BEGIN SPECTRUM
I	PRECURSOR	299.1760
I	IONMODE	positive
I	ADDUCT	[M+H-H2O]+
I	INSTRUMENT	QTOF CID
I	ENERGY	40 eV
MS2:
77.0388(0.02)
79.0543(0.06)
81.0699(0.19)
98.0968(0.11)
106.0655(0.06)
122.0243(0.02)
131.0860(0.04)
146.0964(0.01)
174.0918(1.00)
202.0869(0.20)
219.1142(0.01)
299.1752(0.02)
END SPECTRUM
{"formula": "C18H24N2O3", "precursor_ion": "C18H23N2O2+", "groups": "amide, lactam, alcohol, benzene ring", "name": "N-(4-hydroxycyclohexyl)-2-[4-(2-oxopyrrolidin-1-yl)phenyl]acetamide", "smiles": "O=C(Cc1ccc(N2CCCC2=O)cc1)NC1CCC(O)CC1"}
